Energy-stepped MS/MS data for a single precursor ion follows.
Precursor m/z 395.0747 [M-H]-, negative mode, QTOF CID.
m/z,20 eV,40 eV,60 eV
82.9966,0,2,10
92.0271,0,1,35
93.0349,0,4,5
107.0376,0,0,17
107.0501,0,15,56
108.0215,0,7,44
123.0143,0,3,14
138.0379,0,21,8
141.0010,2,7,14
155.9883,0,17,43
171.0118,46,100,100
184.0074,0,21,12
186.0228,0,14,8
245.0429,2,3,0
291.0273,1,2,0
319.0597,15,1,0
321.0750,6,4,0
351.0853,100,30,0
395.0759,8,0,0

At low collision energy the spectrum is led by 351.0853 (C16H19N2O3S2-); at high energy, 171.0118 (C7H7O3S-) takes over.
1. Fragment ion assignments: 351.0853 C16H19N2O3S2-, 319.0597 C15H15N2O2S2-, 186.0228 C7H8NO3S-, 184.0074 C7H6NO3S-, 171.0118 C7H7O3S-, 155.9883 C6H4O3S-, 141.0010 C6H5O2S-, 138.0379 C7H8NS-
2. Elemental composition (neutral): C17H20N2O5S2
3. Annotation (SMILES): COc1ccc(S(=O)(=O)N2CCN(Cc3ccsc3C(=O)O)CC2)cc1
